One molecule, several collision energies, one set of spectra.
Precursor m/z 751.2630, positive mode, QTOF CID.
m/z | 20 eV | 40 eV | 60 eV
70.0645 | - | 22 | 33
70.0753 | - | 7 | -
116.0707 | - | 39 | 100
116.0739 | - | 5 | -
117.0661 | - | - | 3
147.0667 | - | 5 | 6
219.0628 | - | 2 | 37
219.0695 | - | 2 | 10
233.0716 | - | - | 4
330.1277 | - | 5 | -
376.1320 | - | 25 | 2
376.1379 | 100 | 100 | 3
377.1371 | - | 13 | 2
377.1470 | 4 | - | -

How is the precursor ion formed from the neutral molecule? [2M+H]+. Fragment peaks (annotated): 219.0628 C10H10F3O2+, 116.0707 C5H10NO2+, 70.0645 C4H8N+. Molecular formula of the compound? C17H20F3NO5. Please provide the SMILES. COc1cc(CCC(=O)N2CCCC2C(=O)O)ccc1OCC(F)(F)F.
